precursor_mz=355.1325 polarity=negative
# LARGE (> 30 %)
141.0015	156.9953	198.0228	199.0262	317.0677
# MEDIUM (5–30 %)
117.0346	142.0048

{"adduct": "[M+Cl]-", "neutral_mass": "320.1637", "formula": "C19H20N4O", "precursor_ion": "C19H20ClN4O-", "smiles": "CN(C)c1ccc(C(=O)Nc2ccc(Cn3ccnc3)cc2)cc1", "instrument": "Orbitrap ID-X, MSn scans merged into one pseudo-MS2", "collision_energy": "merged NCE 15/20/40/60"}
